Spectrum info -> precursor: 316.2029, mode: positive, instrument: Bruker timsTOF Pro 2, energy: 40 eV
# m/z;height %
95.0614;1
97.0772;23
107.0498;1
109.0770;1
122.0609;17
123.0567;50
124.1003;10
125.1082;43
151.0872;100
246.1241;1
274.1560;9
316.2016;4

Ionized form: [M+H]+. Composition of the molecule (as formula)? C18H25N3O2. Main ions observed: 274.1560 C15H20N3O2+; 151.0872 C8H11N2O+; 125.1082 C7H13N2+; 124.1003 C7H12N2+; 123.0567 C6H7N2O+; 122.0609 C7H8NO+; 97.0772 C5H9N2+. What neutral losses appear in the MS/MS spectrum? C3H6 (propene) to 274.1560. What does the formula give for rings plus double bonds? 8. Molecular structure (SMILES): c1(NC(=O)c2c(C)nn(CC)c2C)ccc(OC(C)C)cc1C.
